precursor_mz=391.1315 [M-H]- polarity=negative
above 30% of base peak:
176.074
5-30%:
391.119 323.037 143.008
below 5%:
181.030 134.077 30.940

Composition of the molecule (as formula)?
C17H23F3N2O3S
Equivalents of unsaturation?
6
Putative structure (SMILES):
CC1(C)CCN(C(=O)NC(Cc2ccccc2)C(F)(F)F)CCS1(=O)=O
Proper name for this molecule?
7,7-dimethyl-1,1-dioxo-N-(1,1,1-trifluoro-3-phenylpropan-2-yl)-1lambda6,4-thiazepane-4-carboxamide
Instrument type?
Bruker timsTOF Pro 2
CE:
20/40/60 eV combined
CCS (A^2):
188.7
